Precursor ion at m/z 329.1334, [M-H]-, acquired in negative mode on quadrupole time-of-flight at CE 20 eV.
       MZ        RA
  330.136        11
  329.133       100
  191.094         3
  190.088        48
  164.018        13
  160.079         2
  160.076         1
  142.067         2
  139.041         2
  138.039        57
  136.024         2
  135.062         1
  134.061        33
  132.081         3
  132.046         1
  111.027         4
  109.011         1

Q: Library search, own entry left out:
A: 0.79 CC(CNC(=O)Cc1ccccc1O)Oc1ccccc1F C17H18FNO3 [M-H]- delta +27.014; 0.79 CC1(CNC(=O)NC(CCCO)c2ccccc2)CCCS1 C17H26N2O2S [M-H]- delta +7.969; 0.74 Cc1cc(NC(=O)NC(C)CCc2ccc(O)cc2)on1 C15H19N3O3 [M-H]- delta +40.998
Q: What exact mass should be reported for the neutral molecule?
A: 330.1402
Q: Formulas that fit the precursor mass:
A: C18H22N2O2S (+1.4 ppm), C13H22F4N2OS (+5.4 ppm), C18H19FN2O3 (+8.2 ppm), C11H27N2O5PS (+8.6 ppm); 57 CHNOPSFCl formulas within 10 ppm
Q: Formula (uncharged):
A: C18H22N2O2S
Q: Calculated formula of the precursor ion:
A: C18H21N2O2S-
Q: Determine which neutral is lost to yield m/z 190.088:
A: C7H9NS
Q: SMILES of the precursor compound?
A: O=C(NC(CCCO)c1ccccc1)N1CCc2sccc2C1
